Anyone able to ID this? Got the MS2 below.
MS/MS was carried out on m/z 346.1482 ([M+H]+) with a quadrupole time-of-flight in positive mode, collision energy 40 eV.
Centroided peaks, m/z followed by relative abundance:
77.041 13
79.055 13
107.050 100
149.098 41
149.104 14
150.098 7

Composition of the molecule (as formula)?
C19H23NO3S
Predicted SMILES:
C(C)(C)Oc1ccccc1CS(=O)CC(=O)Nc1ccc(C)cc1
